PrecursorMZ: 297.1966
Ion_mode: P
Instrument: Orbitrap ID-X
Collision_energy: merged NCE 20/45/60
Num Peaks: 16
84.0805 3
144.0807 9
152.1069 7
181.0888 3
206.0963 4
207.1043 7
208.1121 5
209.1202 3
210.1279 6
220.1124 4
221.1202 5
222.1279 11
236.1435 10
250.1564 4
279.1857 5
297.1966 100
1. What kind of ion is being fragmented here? [M+H]+
2. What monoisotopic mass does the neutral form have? 296.1889
3. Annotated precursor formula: C19H25N2O+
4. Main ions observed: 236.1435 C17H18N+; 222.1279 C16H16N+; 207.1043 C15H13N+; 152.1069 C9H14NO+; 144.0807 C10H10N+
5. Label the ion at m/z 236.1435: C17H18N+
6. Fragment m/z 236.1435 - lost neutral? C2H7NO
7. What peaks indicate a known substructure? 84.0805 = tetrahydropyridinium (piperidine type)
8. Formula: C19H24N2O
9. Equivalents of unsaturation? 9
10. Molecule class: Alkaloids and derivatives / Eburnan-type alkaloids
11. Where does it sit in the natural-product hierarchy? Alkaloids; Tryptophan alkaloids
12. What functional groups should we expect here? alcohol, tertiary amine, benzene ring, indole, piperidine
13. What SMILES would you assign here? C1Cc2c3n(c4ccccc24)C(O)CC2(CC)CCCN1C32
14. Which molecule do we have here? 14-Isoeburnamine
